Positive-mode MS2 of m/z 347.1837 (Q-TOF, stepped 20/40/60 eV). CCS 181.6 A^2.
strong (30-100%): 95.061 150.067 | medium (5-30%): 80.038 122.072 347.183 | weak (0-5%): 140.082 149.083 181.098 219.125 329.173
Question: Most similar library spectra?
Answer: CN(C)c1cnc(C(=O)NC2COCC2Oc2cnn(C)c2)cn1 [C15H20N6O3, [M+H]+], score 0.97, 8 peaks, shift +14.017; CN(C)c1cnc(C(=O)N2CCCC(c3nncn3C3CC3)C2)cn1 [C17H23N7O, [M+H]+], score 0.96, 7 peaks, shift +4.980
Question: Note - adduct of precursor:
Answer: [M+H]+
Question: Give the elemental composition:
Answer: C16H22N6O3
Question: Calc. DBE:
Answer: 9
Question: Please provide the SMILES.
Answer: CCn1cc(OC2COCC2NC(=O)c2cnc(N(C)C)cn2)cn1
Question: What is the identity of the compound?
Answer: 5-(dimethylamino)-N-[(3S,4S)-4-[(1-ethyl-1H-pyrazol-4-yl)oxy]oxolan-3-yl]pyrazine-2-carboxamide
